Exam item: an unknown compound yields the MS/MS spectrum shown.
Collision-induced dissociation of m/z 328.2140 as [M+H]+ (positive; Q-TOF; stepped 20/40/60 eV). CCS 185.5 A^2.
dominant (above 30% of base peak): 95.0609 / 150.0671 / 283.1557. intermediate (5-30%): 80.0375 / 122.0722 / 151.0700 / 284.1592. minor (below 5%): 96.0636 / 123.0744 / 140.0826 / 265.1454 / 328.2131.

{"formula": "C18H25N5O", "groups": "amide; tertiary amine; aniline nitrogen; benzene ring", "smiles": "Cc1ccc(C(CNC(=O)c2cnc(N(C)C)cn2)N(C)C)cc1"}
